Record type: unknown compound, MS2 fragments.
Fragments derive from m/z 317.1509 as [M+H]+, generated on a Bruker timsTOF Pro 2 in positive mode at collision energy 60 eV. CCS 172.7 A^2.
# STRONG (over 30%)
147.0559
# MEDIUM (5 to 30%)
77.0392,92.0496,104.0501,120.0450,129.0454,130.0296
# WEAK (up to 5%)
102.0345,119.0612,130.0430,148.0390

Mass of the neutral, [M+H]+ basis: 317.1509 - 1.0073 = 316.1436 Da
With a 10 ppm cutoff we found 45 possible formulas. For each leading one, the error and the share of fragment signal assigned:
C15H17FN6O -3.7 ppm, 98%
C17H20N2O4 +4.2 ppm, 97%
C12H18F2N6O2 -7.3 ppm, 85%
Parsimony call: C17H20N2O4 (+4.2 ppm, RDBE 9) beats C15H17FN6O, which covers the fragments equally but needs more heteroatom kinds.
Observed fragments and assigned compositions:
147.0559 C8H7N2O+, loss of C9H14O3
130.0296 C8H4NO+, loss of C9H17NO3
129.0454 C8H5N2+, loss of C9H16O4
77.0392 C6H5+, loss of C11H16N2O4; phenyl
Substructures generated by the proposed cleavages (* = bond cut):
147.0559 *n1cnc2ccccc2c1=O
This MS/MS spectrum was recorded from COC1CCCC1OC(=O)CCn1cnc2ccccc2c1=O, which has the formula C17H20N2O4.
Similar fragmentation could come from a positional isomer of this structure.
